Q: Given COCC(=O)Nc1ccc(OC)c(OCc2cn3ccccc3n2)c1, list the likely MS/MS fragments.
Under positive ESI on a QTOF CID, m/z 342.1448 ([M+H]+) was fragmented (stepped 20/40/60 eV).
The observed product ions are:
<pre>
{78.034, 59}
{105.045, 253}
{131.061, 1000} [C8H7N2+]
{324.135, 33} [C18H18N3O3+]
{342.146, 369} [C18H20N3O4+]
</pre>
Ion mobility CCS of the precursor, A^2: 178.3
